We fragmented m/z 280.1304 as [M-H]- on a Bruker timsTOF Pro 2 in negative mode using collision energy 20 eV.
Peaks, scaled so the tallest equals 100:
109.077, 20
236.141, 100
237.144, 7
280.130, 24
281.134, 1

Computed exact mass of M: 281.1376. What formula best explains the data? C13H19N3O4. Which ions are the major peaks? 236.141 C12H18N3O2-, 109.077 C6H9N2-. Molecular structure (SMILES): CCc1cc(C(=O)N2CCOCC2CC(=O)O)n(C)n1.
